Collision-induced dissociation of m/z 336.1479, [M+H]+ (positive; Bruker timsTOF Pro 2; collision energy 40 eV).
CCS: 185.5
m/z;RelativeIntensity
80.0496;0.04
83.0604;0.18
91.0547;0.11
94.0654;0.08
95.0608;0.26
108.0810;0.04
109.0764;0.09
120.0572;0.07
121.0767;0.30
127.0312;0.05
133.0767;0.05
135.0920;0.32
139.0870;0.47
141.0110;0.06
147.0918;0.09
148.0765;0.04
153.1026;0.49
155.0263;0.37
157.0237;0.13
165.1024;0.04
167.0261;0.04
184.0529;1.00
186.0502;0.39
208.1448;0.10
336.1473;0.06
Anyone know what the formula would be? C17H22ClN3O2. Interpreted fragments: 184.0529 C9H11ClNO+, 155.0263 C8H8ClO+, 153.1026 C8H13N2O+, 139.0870 C7H11N2O+, 135.0920 C8H11N2+, 121.0767 C7H9N2+, 95.0608 C5H7N2+, 83.0604 C4H7N2+. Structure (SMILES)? Cn1cc(C2CN(CCOc3cccc(Cl)c3)CC2CO)cn1. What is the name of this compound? [(3S,4R)-1-[2-(3-chlorophenoxy)ethyl]-4-(1-methyl-1H-pyrazol-4-yl)pyrrolidin-3-yl]methanol.
